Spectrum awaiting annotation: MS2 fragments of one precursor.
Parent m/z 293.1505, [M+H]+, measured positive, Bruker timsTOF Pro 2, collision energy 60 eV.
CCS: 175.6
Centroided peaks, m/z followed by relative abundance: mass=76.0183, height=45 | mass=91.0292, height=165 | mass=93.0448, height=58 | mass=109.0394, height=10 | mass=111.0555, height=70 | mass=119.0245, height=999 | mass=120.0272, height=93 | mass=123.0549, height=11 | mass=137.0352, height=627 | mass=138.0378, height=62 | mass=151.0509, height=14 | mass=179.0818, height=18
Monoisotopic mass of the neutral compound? 292.1423
Looking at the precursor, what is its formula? C15H21N2O4+
Which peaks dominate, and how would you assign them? 137.0352 C6H5N2O2+, 119.0245 C6H3N2O+, 91.0292 C5H3N2+
Label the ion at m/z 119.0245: C6H3N2O+
Which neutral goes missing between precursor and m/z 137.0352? C9H16O2
Best-fit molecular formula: C15H20N2O4
Calc. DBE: 7
Contained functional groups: amide, alcohol, pyridine
Assigned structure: O=C(Nc1ccc(OC2CCCC2)nc1)C1(O)CCOC1
